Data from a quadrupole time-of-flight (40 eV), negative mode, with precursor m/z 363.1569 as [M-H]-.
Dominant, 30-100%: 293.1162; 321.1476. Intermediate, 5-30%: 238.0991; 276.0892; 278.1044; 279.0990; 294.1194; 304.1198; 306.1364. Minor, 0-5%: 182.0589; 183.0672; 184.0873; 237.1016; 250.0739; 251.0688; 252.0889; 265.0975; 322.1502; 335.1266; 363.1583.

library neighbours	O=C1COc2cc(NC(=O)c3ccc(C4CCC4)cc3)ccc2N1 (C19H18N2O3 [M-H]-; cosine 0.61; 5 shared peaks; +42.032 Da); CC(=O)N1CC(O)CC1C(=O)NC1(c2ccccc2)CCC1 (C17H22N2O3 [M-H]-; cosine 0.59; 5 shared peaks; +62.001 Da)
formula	C19H20N6O2
fragments	321.1476 C17H17N6O-; 293.1162 C15H13N6O-; 279.0990 C14H11N6O-
groups	amide; benzene ring; pyrrolidine
smiles	Cc1nnc(C23CCC2CCN3C(=O)Cc2ccc(-n3cnnc3)cc2)o1
